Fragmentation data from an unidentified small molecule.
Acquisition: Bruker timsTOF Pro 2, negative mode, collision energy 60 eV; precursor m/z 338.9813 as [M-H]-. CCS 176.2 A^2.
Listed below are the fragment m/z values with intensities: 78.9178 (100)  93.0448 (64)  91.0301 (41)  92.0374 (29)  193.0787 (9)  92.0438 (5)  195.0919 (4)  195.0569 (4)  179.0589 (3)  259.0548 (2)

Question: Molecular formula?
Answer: C13H13BrN2O2S
Question: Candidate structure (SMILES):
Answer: Cc1cc(Br)c(S(=O)(=O)Nc2cccnc2)cc1C
